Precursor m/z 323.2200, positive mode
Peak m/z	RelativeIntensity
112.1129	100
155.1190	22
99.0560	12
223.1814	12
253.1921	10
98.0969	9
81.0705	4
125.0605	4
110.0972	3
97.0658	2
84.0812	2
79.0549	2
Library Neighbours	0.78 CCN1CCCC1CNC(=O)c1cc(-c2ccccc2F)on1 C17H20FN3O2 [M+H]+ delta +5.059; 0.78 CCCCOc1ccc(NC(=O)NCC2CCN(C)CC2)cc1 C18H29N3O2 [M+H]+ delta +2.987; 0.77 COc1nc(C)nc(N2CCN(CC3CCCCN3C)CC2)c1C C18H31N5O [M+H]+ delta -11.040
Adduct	[M+H]+
Formula	C15H26N6O2
Fragments	155.1190 C8H15N2O+, 112.1129 C7H14N+, 99.0560 C4H7N2O+
Smiles	CC1CCC(CNC(=O)CC2(n3cnnn3)CCOCC2)N1C
Instrument	Bruker timsTOF Pro 2
Collision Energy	40 eV
Ccs	172.2
